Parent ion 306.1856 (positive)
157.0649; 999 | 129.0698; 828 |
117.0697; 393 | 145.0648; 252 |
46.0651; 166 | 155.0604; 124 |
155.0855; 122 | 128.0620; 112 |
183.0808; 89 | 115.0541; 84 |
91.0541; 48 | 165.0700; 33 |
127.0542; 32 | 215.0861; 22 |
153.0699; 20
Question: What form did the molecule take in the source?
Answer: [M+H]+
Question: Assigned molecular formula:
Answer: C21H23NO
Question: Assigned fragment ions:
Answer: 157.0649 C11H9O+, 145.0648 C10H9O+, 129.0698 C10H9+, 117.0697 C9H9+, 46.0651 C2H8N+
Question: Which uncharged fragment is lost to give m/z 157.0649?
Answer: C10H15N
Question: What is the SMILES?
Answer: CN(C)C(CCOc1cccc2ccccc12)c1ccccc1
Question: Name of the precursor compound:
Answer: Dapoxetine
Question: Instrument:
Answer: Orbitrap ID-X
Question: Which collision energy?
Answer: NCE 60
